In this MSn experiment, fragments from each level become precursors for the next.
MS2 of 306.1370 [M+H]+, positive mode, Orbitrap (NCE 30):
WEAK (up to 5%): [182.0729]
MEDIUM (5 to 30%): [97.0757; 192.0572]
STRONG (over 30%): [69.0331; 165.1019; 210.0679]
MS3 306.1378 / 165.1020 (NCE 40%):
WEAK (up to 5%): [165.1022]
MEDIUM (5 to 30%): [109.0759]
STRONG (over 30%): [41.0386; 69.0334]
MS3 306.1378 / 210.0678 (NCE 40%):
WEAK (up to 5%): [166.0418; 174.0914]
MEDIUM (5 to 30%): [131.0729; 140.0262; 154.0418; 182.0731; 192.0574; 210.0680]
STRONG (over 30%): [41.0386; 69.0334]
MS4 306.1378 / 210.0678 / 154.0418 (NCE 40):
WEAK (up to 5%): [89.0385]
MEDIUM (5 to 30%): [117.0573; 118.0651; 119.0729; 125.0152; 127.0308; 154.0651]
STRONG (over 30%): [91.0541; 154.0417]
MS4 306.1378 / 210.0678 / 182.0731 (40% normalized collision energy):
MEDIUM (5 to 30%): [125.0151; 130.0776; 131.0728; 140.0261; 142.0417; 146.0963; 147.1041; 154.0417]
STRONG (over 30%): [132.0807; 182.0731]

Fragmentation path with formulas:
C16H21ClN3O+, minus C7H8ClN gives C9H13N2O+
C16H21ClN3O+, minus C5H8N2 gives C11H13ClNO+, minus C3H4O gives C8H9ClN+
C16H21ClN3O+, minus C5H8N2 gives C11H13ClNO+, minus CO gives C10H13ClN+
1. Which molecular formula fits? C16H20ClN3O
2. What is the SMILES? Cc1cc(C)n(CC(C)C(=O)Nc2cc(Cl)ccc2C)n1
